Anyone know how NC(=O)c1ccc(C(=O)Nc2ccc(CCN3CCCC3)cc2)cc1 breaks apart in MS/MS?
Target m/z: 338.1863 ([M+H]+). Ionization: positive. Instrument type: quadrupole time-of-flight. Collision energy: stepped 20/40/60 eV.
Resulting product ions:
75.023 5
92.050 4
103.018 37
120.045 16
121.065 8
148.040 100
267.113 27
338.187 78
Collision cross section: 184.5
